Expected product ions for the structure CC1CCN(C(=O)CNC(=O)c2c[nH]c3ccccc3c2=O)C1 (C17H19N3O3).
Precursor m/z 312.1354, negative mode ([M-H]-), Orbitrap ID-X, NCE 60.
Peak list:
144.045; 1.00 [C9H6NO-] | 128.050; 0.80 [C9H6N-] | 169.040; 0.30 [C10H5N2O-] | 41.998; 0.22 [CNO-] | 183.056; 0.19 [C11H7N2O-] | 143.037; 0.18 [C9H5NO-] | 153.045; 0.09 [C10H5N2-] | 172.040; 0.08 [C10H6NO2-] | 199.051; 0.05 [C11H7N2O2-] | 182.048; 0.05 [C11H6N2O-] | 157.053; 0.04 | 159.032; 0.03 | 184.015; 0.02
